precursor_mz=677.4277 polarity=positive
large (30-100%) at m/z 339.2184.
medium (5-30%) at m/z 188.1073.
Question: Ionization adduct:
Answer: [2M+H]+
Question: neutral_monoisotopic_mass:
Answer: 338.2107
Question: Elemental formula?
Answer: C20H26N4O
Question: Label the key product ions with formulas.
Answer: 339.2184 C20H27N4O+; 188.1073 C12H14NO+
Question: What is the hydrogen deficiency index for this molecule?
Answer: 10
Question: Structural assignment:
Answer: O=C(c1ccc(N2CCCCC2)cc1)N1CCCC(c2ncc[nH]2)C1
Question: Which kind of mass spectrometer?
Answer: Bruker timsTOF Pro 2
Question: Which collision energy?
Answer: 20/40 eV combined
Question: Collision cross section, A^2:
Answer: 287.1
